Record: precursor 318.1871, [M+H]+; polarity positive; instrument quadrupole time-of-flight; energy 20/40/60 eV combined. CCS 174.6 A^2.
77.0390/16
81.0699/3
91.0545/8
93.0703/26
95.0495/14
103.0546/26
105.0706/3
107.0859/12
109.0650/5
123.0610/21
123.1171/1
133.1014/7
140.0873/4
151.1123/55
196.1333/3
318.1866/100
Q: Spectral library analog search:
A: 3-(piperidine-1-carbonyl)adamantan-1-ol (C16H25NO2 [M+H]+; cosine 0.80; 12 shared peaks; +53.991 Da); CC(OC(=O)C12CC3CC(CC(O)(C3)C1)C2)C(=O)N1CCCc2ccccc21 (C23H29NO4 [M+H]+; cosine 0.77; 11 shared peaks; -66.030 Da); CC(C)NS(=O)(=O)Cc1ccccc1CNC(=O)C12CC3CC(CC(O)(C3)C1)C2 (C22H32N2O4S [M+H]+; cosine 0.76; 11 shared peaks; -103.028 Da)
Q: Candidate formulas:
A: C11H26ClF2N5O (+1.4 ppm), C19H24FNO2 (+2.3 ppm), C11H23N7O4 (-4.2 ppm), C19H27NOS (-4.8 ppm), C22H23NO (+5.9 ppm); 19 CHNOPSFCl formulas within 10 ppm
Q: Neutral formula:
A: C19H24FNO2
Q: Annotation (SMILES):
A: c1(F)cccc(CCNC(=O)C23CC4CC(CC(O)(C4)C2)C3)c1
Q: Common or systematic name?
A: N-[2-(3-fluorophenyl)ethyl]-3-hydroxyadamantane-1-carboxamide
